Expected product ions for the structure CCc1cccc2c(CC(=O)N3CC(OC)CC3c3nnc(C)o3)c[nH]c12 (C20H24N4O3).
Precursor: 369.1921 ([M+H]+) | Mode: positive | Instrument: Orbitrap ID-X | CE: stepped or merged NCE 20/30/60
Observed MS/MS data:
68.0494 ... 35%, 85.0395 ... 3%, 100.0755 ... 74%, 130.0652 ... 4%, 143.0730 ... 11%, 157.0523 ... 2%, 158.0963 ... 100%, 184.1083 ... 36%, 186.0914 ... 15%, 285.1604 ... 6%, 369.1926 ... 3%.
